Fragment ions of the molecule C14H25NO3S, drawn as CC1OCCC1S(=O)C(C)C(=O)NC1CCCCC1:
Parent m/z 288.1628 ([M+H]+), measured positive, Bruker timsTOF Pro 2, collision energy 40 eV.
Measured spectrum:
67.0544 12 C5H7+
72.0444 6 C3H6NO+
74.0604 100 C3H8NO+
77.0052 7 C2H5OS+
82.0780 9 C6H10+
83.0857 14 C6H11+
85.0651 4 C5H9O+
100.1127 3 C6H14N+
126.0918 14 C7H12NO+
126.1286 3 C8H16N+
154.1235 5 C9H16NO+
155.1306 12 C9H17NO+
